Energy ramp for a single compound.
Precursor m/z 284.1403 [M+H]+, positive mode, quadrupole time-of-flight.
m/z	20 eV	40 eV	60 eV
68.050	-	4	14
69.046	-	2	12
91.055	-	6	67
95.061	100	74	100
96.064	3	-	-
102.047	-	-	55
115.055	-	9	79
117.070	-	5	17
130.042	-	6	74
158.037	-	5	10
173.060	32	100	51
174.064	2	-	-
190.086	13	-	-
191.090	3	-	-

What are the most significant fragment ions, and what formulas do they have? 190.086 C11H12NO2+, 173.060 C11H9O2+, 117.070 C9H9+, 115.055 C9H7+, 102.047 C8H6+, 95.061 C5H7N2+, 91.055 C7H7+, 69.046 C3H5N2+. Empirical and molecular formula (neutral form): C16H17N3O2. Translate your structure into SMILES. CCc1ccc2occ(C(=O)NC(C)c3cc[nH]n3)c2c1.
